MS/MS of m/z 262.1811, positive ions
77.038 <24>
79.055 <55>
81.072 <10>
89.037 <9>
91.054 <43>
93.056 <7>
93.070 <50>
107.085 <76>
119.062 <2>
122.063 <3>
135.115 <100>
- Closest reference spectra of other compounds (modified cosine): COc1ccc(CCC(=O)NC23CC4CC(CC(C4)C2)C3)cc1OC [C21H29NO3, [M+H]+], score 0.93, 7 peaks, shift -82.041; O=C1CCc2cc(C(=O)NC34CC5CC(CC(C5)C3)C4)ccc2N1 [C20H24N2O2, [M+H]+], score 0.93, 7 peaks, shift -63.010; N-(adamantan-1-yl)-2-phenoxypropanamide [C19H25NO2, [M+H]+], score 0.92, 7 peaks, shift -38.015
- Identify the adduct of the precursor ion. [M+H-H2O]+
- What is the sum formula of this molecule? C16H25NO3
- Name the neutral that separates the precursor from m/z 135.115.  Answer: C6H9NO2
- Assigned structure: CC(C)C(NC(=O)C12CC3CC(CC(C3)C1)C2)C(=O)O
- Instrument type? Bruker timsTOF Pro 2
- Collision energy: 60 eV
- CCS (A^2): 161.2
